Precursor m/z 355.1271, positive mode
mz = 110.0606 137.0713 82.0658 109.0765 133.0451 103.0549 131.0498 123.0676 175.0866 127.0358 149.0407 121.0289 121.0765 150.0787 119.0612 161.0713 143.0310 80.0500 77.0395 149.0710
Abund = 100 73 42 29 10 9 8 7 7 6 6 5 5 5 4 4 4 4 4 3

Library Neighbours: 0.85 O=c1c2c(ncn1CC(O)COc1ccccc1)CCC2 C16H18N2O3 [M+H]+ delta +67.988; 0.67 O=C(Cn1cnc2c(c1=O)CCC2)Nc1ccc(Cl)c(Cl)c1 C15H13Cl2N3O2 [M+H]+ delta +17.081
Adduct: [M+H]+
Candidate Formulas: C17H17F3N2O3 (+2.0 ppm), C15H19F5N2S (+2.6 ppm), C22H23ClS (-3.0 ppm); 92 CHNOPSFCl formulas within 10 ppm
Formula: C17H17F3N2O3
Fragments: 175.0866 C10H11N2O+; 137.0713 C7H9N2O+; 109.0765 C6H9N2+
Groups: alcohol; benzene ring; pyrimidine; trifluoromethyl
Smiles: O=c1c2c(ncn1CC(O)COc1ccccc1C(F)(F)F)CCC2
Instrument: Bruker timsTOF Pro 2
Collision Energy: 60 eV
Ccs: 170.9
